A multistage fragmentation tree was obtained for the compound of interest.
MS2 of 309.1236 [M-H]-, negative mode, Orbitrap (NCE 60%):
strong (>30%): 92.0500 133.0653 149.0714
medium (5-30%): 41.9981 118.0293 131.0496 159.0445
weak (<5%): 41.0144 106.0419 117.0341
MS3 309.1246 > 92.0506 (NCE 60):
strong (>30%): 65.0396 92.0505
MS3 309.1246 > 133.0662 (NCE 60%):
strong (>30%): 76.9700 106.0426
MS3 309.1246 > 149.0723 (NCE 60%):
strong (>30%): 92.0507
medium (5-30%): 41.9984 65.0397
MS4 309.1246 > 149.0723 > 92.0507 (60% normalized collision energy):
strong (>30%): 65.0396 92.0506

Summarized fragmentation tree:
C18H17N2O3- -(C12H11NO3)-> C6H6N-
C18H17N2O3- -(C9H8N2O2)-> C9H9O-
C18H17N2O3- -(C10H8O2)-> C8H9N2O- -(C2H3NO)-> C6H6N-
Give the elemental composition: C18H18N2O3
Structure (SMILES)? CNC(=O)c1cccc(NC(=O)C2CCOc3ccccc32)c1
